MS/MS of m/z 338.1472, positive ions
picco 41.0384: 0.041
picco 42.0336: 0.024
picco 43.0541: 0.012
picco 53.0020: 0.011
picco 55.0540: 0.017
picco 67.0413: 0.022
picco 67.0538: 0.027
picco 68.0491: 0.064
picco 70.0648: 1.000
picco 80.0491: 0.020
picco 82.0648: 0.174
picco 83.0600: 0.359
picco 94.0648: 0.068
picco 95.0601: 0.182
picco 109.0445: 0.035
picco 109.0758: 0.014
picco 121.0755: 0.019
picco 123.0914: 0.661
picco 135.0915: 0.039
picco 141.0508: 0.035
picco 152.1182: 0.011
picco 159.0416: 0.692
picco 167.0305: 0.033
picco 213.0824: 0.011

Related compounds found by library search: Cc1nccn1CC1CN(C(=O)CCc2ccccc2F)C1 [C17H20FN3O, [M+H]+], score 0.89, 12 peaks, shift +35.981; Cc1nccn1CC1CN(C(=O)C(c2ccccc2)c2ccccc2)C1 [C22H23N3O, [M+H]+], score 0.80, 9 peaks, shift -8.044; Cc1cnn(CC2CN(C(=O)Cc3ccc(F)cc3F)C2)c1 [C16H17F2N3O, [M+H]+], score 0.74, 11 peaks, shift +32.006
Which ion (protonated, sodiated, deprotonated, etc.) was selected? [M+H]+
Determine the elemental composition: C17H18F3N3O
Annotated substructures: amide; benzene ring; imidazole; trifluoromethyl
Predicted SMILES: c1c(CC(=O)N2CC(Cn3ccnc3C)C2)cccc1C(F)(F)F
MS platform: Orbitrap ID-X
Collision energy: 60% (normalized)
